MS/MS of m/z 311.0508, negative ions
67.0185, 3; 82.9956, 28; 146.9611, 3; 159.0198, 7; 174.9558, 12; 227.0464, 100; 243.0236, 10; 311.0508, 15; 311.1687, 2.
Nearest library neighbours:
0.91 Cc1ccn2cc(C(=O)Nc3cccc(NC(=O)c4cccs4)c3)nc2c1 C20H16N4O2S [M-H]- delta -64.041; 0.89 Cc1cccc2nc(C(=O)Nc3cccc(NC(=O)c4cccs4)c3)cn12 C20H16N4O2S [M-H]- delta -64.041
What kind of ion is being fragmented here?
[M-H]-
Mass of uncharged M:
312.0569
Possible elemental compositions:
C9H18ClN4O2PS (+1.3 ppm), C8H16F4N2O2S2 (-2.7 ppm), C16H12N2O3S (+3.9 ppm), C14H14F2N2S2 (+4.6 ppm); 39 CHNOPSFCl formulas within 5 ppm
Which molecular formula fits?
C16H12N2O3S
MS2 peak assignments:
243.0236 C12H7N2O2S-, 227.0464 C12H7N2O3-, 159.0198 C8H3N2O2-, 82.9956 C4H3S-, 67.0185 C4H3O-
Name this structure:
N-{4-[(2-thienylcarbonyl)amino]phenyl}-2-furamide
Which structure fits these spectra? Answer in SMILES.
O=C(Nc1ccc(NC(=O)c2cccs2)cc1)c1ccco1
Which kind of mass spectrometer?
Orbitrap ID-X
Which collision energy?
NCE 30
